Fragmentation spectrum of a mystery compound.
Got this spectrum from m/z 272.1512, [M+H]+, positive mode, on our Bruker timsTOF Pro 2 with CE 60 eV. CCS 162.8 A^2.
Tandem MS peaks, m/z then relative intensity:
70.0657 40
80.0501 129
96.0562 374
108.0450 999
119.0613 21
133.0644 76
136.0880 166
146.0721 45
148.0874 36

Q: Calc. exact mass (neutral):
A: 271.1433
Q: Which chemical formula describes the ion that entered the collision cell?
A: C14H18N5O+
Q: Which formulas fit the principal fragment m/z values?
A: 136.0880 C7H10N3+; 108.0450 C6H6NO+; 96.0562 C4H6N3+
Q: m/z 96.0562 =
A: C4H6N3+
Q: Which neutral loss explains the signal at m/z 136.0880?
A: C7H8N2O
Q: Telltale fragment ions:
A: 70.0657 = pyrrolinium (proline/pyrrolidine immonium)
Q: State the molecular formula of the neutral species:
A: C14H17N5O
Q: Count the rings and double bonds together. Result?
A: 9
Q: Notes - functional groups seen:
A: amide; aniline nitrogen; pyrrolidine
Q: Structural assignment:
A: Cc1[nH]ccc1C(=O)N1CCCC1c1ccc(N)nn1
